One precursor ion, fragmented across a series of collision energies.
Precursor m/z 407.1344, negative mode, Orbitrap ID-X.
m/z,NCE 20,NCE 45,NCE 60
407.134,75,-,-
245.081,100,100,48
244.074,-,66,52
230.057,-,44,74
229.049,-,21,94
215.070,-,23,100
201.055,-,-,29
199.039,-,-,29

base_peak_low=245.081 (C14H13O4-); base_peak_high=215.070 (C13H11O3-)
Adduct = [M-H]-
Fragments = 245.081 C14H13O4-; 244.074 C14H12O4-; 230.057 C13H10O4-; 229.049 C13H9O4-; 215.070 C13H11O3-; 201.055 C12H9O3-; 199.039 C12H7O3-
Formula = C20H24O9
Np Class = Polyketides > Naphthalenes > Naphthalenes and derivatives
Smiles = COc1cc(OC2OC(CO)C(O)C(O)C2O)cc2cc(C)c(C(C)=O)c(O)c12
Name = Tinnevellin glucoside
